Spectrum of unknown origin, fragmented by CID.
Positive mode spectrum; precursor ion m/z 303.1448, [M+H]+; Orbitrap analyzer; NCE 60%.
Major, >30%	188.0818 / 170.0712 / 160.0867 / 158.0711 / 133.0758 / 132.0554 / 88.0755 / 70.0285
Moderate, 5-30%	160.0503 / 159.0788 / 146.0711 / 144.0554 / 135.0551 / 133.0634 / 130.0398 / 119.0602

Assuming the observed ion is [M+H]+, M is 303.1448 - 1.0073 = 302.1375 Da.
Even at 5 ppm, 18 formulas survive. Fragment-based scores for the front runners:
C13H20F2N4S -0.5 ppm, 51%
C15H18N4O3 -1.2 ppm, 100%
C10H19ClN8O +1.6 ppm, 28%
C9H19N8O2P +2.2 ppm, 84%
C12H19FN4O4 -5.0 ppm, 28%
The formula C15H18N4O3 best accounts for the observed fragments, at -1.2 ppm and RDBE 9.
Fragment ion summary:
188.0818 C10H10N3O+, loss of C5H9NO2
170.0712 C10H8N3+, loss of C5H11NO3
160.0867 C9H10N3+, loss of C6H9NO3
160.0503 C8H6N3O+, loss of C7H13NO2
158.0711 C9H8N3+, loss of C6H11NO3
133.0758 C8H9N2+, loss of C7H10N2O3
132.0554 C7H6N3+, loss of C8H13NO3
88.0755 C4H10NO+, loss of C11H9N3O2
70.0285 C3H4NO+, loss of C12H15N3O2
Observed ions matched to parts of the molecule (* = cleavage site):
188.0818 *C1CN(c2cnccc2C#N)CCO1
160.0867 *CCN(C*)c1cnccc1C#N
160.0503 *OCCN(*)c1cnccc1C#N
158.0711 *CCN(C*)c1cnccc1C#N
We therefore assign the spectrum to N#Cc1ccncc1N1CCOC(C(=O)N2CCOCC2)C1, a compound of formula C15H18N4O3.
